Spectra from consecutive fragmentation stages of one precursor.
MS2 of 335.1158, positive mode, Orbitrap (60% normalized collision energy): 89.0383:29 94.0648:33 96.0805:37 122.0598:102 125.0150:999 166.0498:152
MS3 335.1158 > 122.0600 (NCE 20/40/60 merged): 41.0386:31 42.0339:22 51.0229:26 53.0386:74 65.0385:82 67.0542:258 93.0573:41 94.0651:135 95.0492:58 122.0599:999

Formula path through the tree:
C17H20ClN2O3+ -(C10H12ClNO2)-> C7H8NO+
ADDUCT: [M+H]+
FORMULA: C17H19ClN2O3
SMILES: CCOC(=O)c1[nH]c(C)c(C(=O)NCc2cccc(Cl)c2)c1C
